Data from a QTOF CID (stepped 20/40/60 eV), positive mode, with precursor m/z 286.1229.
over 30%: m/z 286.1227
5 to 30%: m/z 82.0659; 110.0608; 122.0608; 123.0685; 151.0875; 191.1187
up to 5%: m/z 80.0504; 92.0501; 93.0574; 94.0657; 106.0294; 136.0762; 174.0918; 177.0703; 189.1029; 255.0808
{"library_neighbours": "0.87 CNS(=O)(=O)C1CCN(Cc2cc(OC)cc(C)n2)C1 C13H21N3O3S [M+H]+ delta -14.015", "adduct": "[M+H]+", "candidate_formulas": "C12H16F5NO (+1.5 ppm), C12H19N3O3S (+3.2 ppm), C12H22ClF2NS (+9.4 ppm), C7H17F2N7OS (-9.5 ppm); 29 CHNOPSFCl formulas within 10 ppm", "formula": "C12H19N3O3S", "fragments": "191.1187 C11H15N2O+, 123.0685 C7H9NO+, 122.0608 C7H8NO+", "smiles": "CNS(=O)(=O)C1CCN(Cc2cc(OC)ccn2)C1", "name": "1-[(4-methoxypyridin-2-yl)methyl]-N-methylpyrrolidine-3-sulfonamide"}
